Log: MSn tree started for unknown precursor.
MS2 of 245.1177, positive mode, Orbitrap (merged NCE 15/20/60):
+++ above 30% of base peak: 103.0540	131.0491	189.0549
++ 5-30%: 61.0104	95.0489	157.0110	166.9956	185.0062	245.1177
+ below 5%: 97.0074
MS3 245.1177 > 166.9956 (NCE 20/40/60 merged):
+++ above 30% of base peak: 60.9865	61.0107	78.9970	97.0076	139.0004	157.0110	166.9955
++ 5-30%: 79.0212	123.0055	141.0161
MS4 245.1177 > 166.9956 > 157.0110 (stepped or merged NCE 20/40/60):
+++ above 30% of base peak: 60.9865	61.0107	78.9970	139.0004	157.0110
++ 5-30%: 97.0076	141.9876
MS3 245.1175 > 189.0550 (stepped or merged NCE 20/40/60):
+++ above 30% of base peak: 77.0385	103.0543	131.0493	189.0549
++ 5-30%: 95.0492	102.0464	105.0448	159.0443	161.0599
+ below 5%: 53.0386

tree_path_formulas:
C15H17O3+ -(C4H8)-> C11H9O3+
1. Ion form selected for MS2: [M+H]+
2. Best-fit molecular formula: C15H16O3
3. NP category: Shikimates and Phenylpropanoids / Coumarins
4. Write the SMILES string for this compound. COc1ccc2ccc(=O)oc2c1CC=C(C)C
5. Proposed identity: Osthole
